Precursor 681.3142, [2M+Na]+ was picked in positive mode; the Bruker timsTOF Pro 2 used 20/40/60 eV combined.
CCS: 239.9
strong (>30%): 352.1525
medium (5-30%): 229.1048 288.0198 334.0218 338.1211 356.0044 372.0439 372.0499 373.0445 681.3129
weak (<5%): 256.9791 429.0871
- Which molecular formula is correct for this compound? C19H23NO4
- What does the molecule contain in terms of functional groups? amide, alcohol, methoxy, benzene ring, pyrrolidine
- Please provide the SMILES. COc1ccc2cccc(CC(=O)N3CC(OC)CC3CO)c2c1
